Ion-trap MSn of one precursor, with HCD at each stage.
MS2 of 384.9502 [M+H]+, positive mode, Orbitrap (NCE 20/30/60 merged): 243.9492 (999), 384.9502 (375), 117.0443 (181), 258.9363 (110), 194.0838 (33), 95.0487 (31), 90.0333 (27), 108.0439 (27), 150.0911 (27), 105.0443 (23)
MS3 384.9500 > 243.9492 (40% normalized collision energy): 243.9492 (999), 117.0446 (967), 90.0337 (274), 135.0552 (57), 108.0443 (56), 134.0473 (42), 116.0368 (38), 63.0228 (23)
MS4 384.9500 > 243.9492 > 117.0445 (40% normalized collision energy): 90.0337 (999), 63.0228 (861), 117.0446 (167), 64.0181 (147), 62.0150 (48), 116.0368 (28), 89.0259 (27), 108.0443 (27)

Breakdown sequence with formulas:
C13H10IN2O2S+ -(C6H5O2S)-> C7H5IN2+ -(I)-> C7H5N2+
Q: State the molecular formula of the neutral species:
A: C13H9IN2O2S
Q: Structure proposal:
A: O=S(=O)(c1ccccc1)n1c(I)cc2cccnc21
